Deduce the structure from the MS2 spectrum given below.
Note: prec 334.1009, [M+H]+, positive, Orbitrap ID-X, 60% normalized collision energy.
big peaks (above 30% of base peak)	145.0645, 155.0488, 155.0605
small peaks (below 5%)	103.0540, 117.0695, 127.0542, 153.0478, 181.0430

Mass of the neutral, [M+H]+ basis: 334.1009 - 1.0073 = 333.0936 Da
Of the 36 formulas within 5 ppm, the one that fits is C19H15N3OS (+0.1 ppm, RDBE 14).
Interpreting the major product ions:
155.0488 C11H7O+, loss of C8H9N3S
127.0542 C10H7+, loss of C9H9N3OS
Which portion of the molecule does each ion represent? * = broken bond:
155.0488 *C(=O)c1ccc2ccccc2c1
127.0542 *c1ccc2ccccc2c1
Formula C19H15N3OS - structure Cc1cc(C)c2sc(NC(=O)c3ccc4ccccc4c3)nc2n1.
